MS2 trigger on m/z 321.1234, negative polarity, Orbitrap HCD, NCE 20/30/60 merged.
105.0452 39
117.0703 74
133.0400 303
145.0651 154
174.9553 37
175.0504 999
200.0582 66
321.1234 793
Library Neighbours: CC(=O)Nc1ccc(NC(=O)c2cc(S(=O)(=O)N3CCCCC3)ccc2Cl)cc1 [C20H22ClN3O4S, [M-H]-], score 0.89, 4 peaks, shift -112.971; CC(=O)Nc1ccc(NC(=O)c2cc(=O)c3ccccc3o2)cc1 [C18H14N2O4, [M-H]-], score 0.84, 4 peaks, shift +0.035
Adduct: [M-H]-
Formula: C19H18N2O3
Fragments: 175.0504 C9H7N2O2-, 145.0651 C10H9O-, 133.0400 C7H5N2O-, 117.0703 C9H9-, 105.0452 C6H5N2-
Smiles: CC(=O)Nc1ccc(NC(=O)c2oc3ccc(C)cc3c2C)cc1
